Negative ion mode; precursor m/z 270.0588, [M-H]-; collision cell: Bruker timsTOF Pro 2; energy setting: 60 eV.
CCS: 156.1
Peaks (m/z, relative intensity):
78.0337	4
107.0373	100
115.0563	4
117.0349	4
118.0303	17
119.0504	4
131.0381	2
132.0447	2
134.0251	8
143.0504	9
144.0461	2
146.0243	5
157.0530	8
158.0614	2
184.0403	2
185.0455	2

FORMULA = C12H11F2NO4
GROUPS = carboxylic acid, amide, phenol, benzene ring
SMILES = O=C(O)c1cc(NC(=O)C2CC(F)(F)C2)ccc1O
NAME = 5-(3,3-difluorocyclobutaneamido)-2-hydroxybenzoic acid
